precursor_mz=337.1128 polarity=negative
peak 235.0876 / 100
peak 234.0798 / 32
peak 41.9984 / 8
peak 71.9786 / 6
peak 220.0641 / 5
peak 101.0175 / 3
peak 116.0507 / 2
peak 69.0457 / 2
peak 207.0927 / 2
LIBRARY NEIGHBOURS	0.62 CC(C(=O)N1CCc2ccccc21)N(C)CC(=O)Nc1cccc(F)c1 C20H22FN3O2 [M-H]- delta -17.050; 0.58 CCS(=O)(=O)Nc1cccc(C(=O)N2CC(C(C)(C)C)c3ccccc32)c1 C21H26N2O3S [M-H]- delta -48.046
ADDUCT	[M-H]-
NEUTRAL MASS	338.1201
CANDIDATE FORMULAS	C18H18N4OS (-0.2 ppm), C10H19F5N4OS (+0.3 ppm), C15H16F2N4O3 (+3.0 ppm), C20H19ClN2O (+4.4 ppm); 35 CHNOPSFCl formulas within 5 ppm
FORMULA	C18H18N4OS
PRECURSOR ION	C18H17N4OS-
SMILES	c1cc(-c2nc3ccccc3c(=O)n2NC(=S)NCC)ccc1C
INSTRUMENT	Orbitrap ID-X, MSn scans merged into one pseudo-MS2
COLLISION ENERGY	stepped or merged NCE 15/20/40/60
